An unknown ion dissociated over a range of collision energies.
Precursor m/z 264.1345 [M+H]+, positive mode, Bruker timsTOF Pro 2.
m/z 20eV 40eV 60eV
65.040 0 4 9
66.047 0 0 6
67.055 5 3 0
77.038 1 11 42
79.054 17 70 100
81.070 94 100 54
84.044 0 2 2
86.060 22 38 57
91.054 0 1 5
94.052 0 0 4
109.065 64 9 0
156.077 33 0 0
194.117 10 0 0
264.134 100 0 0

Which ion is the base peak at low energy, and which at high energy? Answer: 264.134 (C13H18N3O3+) and 79.054 (C6H7+), respectively.
Peak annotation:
156.077 C6H10N3O2+, 109.065 C7H9O+, 86.060 C4H8NO+, 81.070 C6H9+, 79.054 C6H7+, 77.038 C6H5+
Predicted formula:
C13H17N3O3
Structure, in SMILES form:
C1(C2CC2C(=O)N2CCOCC2c2ncon2)CC1
